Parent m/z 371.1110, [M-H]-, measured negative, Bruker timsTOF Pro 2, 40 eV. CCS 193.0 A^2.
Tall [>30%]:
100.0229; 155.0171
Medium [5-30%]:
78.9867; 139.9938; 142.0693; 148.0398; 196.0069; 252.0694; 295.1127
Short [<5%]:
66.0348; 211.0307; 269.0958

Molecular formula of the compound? C16H24N2O4S2
Canonical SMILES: CC(C)(CNC(=O)c1ccc(S(C)(=O)=O)cc1)N1CCS(=O)CC1
